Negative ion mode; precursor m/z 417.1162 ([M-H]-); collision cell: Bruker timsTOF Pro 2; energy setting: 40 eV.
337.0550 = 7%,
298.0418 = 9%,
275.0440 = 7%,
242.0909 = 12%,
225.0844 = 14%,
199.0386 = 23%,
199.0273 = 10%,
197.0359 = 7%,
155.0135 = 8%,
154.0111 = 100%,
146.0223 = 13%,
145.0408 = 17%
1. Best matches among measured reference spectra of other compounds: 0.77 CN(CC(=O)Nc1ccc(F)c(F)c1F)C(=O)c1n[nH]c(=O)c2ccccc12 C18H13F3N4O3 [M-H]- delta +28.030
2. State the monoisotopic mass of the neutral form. 418.1253
3. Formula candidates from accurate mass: C20H17F3N4O3 (-4.3 ppm), C14H25ClF2N4O4S (-4.4 ppm), C12H19ClF4N8O2 (-5.0 ppm), C16H19N8O4P (-7.7 ppm); 212 CHNOPSFCl formulas within 10 ppm
4. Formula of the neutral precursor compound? C20H17F3N4O3
5. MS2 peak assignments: 225.0844 C11H11F2N2O-; 197.0359 C11H5N2O2-; 154.0111 C7H2F2NO-; 146.0223 C6H3F3N-; 145.0408 C8H5N2O-
6. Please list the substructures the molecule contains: amide, benzene ring, aryl fluoride
7. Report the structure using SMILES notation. CCCN(CC(=O)Nc1ccc(F)c(F)c1F)C(=O)c1n[nH]c(=O)c2ccccc12
